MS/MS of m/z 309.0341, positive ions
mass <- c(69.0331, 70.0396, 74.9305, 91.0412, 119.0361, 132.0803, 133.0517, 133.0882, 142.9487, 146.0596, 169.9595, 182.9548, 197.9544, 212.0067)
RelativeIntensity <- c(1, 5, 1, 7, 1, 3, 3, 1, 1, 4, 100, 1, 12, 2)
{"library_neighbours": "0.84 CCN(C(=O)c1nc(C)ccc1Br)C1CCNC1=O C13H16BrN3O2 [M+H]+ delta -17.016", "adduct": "[M+H]+", "formula": "C12H13BrN4O", "precursor_ion": "C12H14BrN4O+", "smiles": "CC(Cn1cncn1)C(=O)Nc1ccc(Br)cc1", "instrument": "Orbitrap ID-X", "collision_energy": "NCE 60%"}
